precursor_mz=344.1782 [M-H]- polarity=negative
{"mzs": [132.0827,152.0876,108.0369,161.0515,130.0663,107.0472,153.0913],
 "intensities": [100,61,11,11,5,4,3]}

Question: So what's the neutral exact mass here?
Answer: 345.1853
Question: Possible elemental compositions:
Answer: C19H24FN3O2 (+0.6 ppm), C20H28NO2P (-0.8 ppm), C21H28ClNO (-1.3 ppm), C13H30Cl2FN5 (-2.2 ppm); 36 CHNOPSFCl formulas within 10 ppm
Question: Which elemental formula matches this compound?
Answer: C19H24FN3O2
Question: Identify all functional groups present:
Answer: phenol; tertiary amine; urea; benzene ring; aryl fluoride
Question: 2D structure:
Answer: CN(C)Cc1ccc(CNC(=O)N(C)Cc2ccc(O)cc2)cc1F
Question: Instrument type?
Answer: Bruker timsTOF Pro 2
Question: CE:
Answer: 60 eV
Question: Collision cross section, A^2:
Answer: 182.2
